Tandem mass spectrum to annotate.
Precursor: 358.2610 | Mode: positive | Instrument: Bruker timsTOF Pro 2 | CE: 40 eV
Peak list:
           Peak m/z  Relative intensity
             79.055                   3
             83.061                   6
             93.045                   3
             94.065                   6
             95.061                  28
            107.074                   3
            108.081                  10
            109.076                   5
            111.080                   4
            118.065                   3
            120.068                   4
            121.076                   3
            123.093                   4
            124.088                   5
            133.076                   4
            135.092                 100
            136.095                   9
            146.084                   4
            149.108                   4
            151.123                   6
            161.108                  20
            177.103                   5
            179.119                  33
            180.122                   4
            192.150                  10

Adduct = [M+H]+
Precursor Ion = C20H32N5O+
Formula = C20H31N5O
Groups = aniline nitrogen; pyrazole
Smiles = c1nn(C)cc1C1OCCCC1CNc1cn(C)nc1C1CCCCC1
Name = 3-cyclohexyl-1-methyl-N-{[(2R,3S)-2-(1-methyl-1H-pyrazol-4-yl)oxan-3-yl]methyl}-1H-pyrazol-4-amine
